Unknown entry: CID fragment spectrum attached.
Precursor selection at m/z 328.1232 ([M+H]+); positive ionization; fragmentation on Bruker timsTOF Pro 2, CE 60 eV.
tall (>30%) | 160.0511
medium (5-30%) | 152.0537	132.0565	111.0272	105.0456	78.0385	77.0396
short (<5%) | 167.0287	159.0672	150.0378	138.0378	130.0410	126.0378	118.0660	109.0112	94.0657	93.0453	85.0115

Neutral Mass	327.1154
Precursor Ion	C16H18N5OS+
Fragments	160.0511 C8H6N3O+; 152.0537 C8H10NS+; 132.0565 C7H6N3+; 111.0272 C6H7S+
Formula	C16H17N5OS
Rdbe	11
Groups	amide; pyrazole; thiazole; pyrimidine
Smiles	Cc1ccn2ncc(C(=O)NC3CCCc4nc(C)sc43)c2n1
Name	5-methyl-N-(2-methyl-4,5,6,7-tetrahydro-1,3-benzothiazol-7-yl)pyrazolo[1,5-a]pyrimidine-3-carboxamide
